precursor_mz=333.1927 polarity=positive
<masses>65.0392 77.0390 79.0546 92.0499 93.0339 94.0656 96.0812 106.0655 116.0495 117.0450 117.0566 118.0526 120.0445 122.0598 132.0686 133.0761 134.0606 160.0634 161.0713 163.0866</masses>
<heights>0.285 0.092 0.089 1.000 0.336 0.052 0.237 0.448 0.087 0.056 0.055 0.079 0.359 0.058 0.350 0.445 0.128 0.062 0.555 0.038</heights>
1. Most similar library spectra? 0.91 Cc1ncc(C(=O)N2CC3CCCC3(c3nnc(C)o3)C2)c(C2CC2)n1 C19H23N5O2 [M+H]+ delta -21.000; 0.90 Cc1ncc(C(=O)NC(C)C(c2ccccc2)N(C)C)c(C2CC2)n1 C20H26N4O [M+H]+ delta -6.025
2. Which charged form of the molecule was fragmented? [M+H]+
3. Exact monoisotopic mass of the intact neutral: 332.1848
4. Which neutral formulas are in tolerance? C12H27F3N4OS (-1.0 ppm), C14H25FN4O4 (-1.7 ppm), C17H24N4O3 (+1.8 ppm), C12H22F2N8O (-9.2 ppm); 26 CHNOPSFCl formulas within 10 ppm
5. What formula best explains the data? C17H24N4O3
6. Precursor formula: C17H25N4O3+
7. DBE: 8
8. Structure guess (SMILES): CNC(=O)CC1(O)CCCN(C(=O)c2cnc(C)nc2C2CC2)C1
9. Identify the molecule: 2-[1-(4-cyclopropyl-2-methylpyrimidine-5-carbonyl)-3-hydroxypiperidin-3-yl]-N-methylacetamide
10. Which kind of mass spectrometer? Bruker timsTOF Pro 2
11. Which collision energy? 60 eV
12. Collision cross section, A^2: 178.7
